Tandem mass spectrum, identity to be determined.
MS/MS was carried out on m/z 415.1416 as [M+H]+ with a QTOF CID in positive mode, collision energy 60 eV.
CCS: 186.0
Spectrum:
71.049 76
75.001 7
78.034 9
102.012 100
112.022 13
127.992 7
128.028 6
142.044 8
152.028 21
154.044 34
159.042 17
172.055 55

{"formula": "C18H21F3N4O2S", "smiles": "CC(C)(CNC(=O)Nc1nnc(C2CCCO2)s1)c1ccc(C(F)(F)F)cc1"}
